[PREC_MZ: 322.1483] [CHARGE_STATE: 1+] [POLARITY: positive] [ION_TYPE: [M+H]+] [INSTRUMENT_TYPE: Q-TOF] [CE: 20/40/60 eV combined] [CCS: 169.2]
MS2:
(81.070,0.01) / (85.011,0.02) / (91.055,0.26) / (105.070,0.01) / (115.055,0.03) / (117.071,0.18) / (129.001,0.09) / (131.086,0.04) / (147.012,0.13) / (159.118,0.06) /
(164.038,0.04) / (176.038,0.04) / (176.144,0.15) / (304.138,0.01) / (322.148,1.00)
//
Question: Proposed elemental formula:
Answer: C17H23NO3S
Question: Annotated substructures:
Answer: amide; benzene ring; pyrrolidine
Question: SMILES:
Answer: O=C(C1CCS(=O)(=O)C1)N1CCCC1CCc1ccccc1
